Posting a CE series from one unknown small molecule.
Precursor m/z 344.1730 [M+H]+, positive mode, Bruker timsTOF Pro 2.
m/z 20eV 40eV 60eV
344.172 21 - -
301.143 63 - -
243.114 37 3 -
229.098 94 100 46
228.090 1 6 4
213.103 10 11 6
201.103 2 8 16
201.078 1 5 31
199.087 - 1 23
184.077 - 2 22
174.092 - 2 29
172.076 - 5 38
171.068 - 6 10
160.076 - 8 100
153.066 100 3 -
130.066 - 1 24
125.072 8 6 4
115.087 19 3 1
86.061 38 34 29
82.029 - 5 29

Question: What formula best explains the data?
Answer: C17H21N5O3
Question: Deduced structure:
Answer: COc1ccc2c(c1NC(=O)c1cn(CC(=O)N(C)C)nn1)CCC2
